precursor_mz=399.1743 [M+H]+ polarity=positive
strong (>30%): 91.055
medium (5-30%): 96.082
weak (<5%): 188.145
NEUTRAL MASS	398.1664
CANDIDATE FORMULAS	C14H25ClF6N4 (-0.4 ppm), C22H26N2O3S (+1.5 ppm), C14H27F5N2O3S (+1.9 ppm), C27H26OS (-8.6 ppm); 117 CHNOPSFCl formulas within 10 ppm
FORMULA	C22H26N2O3S
PRECURSOR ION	C22H27N2O3S+
FRAGMENTS	96.082 C6H10N+, 91.055 C7H7+
SMILES	C1Cc2ccc(NC(=O)C3(C)CCN(Cc4ccccc4)CC3)cc2S1(=O)=O
NAME	1-benzyl-N-(1,1-dioxo-2,3-dihydro-1lambda6-benzothiophen-6-yl)-4-methylpiperidine-4-carboxamide
INSTRUMENT	Bruker timsTOF Pro 2
COLLISION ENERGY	60 eV
CCS	207.4
